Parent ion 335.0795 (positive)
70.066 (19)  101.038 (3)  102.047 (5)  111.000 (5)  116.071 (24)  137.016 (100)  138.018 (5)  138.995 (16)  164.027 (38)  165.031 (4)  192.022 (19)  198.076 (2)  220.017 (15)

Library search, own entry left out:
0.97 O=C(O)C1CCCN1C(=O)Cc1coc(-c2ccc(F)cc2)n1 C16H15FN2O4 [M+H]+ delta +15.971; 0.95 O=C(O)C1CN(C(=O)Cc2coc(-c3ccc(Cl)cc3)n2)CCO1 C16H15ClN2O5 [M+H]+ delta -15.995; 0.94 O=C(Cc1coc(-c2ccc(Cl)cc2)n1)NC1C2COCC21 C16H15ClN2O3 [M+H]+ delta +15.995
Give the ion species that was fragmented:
[M+H]+
So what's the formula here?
C16H15ClN2O4
Deduced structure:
O=C(O)C1CCCN1C(=O)Cc1coc(-c2ccc(Cl)cc2)n1
MS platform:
Bruker timsTOF Pro 2
Energy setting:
40 eV
Collision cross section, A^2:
177.0
